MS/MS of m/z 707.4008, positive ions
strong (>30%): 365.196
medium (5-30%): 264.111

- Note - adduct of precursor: [2M+Na]+
- Which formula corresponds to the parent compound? C19H26N4O2
- Please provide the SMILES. CC1COCCN1C(=O)NCc1nccn1CCCc1ccccc1
- Instrument: Bruker timsTOF Pro 2
- CE: stepped 20/40/60 eV
- Collision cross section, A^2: 271.7
